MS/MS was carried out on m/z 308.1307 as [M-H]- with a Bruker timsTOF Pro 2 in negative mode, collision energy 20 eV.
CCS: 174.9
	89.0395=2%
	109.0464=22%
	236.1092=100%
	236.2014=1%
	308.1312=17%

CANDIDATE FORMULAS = C16H20FNO4 (+1.1 ppm), C11H24ClN5OS (-3.3 ppm), C11H21ClFN5O2 (+3.9 ppm), C14H17F2N5O (-6.9 ppm); 31 CHNOPSFCl formulas within 10 ppm
FORMULA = C16H20FNO4
FRAGMENTS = 236.1092 C13H15FNO2-, 109.0464 C7H6F-
GROUPS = carboxylic acid, amide, benzene ring, aryl fluoride
SMILES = Cc1ccc(F)c(C(=O)N(CCC(=O)O)C2CCOCC2)c1
